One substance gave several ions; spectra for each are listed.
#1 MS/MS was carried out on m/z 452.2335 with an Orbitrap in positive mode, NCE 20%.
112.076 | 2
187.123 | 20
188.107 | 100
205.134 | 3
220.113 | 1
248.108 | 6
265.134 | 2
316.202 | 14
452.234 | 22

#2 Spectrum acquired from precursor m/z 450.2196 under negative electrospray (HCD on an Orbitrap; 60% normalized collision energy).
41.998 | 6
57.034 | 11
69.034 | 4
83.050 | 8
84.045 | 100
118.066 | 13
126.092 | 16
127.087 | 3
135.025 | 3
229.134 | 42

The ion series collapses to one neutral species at 451.2262 from 452.2335 as [M+H]+; 451.2269 from 450.2196 as [M-H]-.
FORMULA: C26H30FN3O3
FRAGMENTS: from the [M-H]- precursor, 229.134 C14H17N2O-, 126.092 C7H12NO-, 118.066 C8H8N-, 84.045 C4H6NO-, 57.034 C3H5O-
SMILES: O=C(NC(CN1CCCC1=O)c1ccccc1)C1CCCN(C(=O)Cc2ccc(F)cc2)C1
